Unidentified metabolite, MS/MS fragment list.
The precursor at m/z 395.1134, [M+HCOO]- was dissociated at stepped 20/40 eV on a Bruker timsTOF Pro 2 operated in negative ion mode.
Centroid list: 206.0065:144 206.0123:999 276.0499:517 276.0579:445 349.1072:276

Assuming [M+HCOO]-, subtracting the adduct gives 395.1134 - 44.9982 = 350.1152 Da for the neutral.
Got 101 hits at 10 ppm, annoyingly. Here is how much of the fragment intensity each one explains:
C15H11FN10 -0.1 ppm, 94%
C16H19ClN4O3 +1.8 ppm, 100%
C15H19N4O4P +2.3 ppm, 81%
C14H18N6O3S -2.6 ppm, 94%
Given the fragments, C16H19ClN4O3 is the most plausible formula (+1.8 ppm; RDBE 9).
Peak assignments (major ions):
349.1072 C16H18ClN4O3-, loss of formic acid from the adduct (CH2O2)
206.0123 C9H5ClN3O-, loss of C8H15NO4
Formula C16H19ClN4O3 - structure CNC(=O)CC1(O)CCCN(c2nc(-c3cccc(Cl)c3)no2)C1.
